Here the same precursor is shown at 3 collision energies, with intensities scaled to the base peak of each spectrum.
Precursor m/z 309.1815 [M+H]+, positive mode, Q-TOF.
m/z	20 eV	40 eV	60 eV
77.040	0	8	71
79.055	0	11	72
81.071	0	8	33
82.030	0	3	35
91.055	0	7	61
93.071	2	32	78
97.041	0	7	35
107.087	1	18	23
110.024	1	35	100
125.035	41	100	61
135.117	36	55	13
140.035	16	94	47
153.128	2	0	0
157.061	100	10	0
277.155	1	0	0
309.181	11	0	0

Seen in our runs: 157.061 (C6H9N2O3+) tops the low-energy scan, 110.024 (C5H4NO2+) tops the high-energy scan.
Fragmentation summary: 157.061 C6H9N2O3+, 140.035 C6H6NO3+, 135.117 C10H15+, 125.035 C5H5N2O2+, 110.024 C5H4NO2+, 107.087 C8H11+, 97.041 C4H5N2O+, 93.071 C7H9+. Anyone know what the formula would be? C16H24N2O4. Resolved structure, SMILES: COC(=O)c1ncoc1CNC(=O)CCCC1CCCCC1.
